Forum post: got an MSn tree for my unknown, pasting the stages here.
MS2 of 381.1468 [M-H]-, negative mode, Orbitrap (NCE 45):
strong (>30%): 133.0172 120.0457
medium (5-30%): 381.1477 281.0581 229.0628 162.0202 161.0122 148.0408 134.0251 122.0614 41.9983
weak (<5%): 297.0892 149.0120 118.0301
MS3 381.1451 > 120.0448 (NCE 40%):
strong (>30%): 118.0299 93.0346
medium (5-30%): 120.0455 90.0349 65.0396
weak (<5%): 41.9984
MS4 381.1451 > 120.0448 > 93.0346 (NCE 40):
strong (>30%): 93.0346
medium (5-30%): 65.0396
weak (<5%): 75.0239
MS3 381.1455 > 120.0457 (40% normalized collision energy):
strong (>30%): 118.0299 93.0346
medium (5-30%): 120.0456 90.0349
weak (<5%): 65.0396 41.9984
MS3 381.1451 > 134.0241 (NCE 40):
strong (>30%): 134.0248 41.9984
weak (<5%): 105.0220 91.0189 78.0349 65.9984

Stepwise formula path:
C21H21N2O5- -(C14H15NO4)-> C7H6NO- -(CHN)-> C6H5O-
C21H21N2O5- -(C14H17NO3)-> C7H4NO2-
Which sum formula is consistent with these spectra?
C21H22N2O5
Suggested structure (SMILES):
COc1ccccc1CN(CC1CCCO1)C(=O)c1cccc2[nH]c(=O)oc12
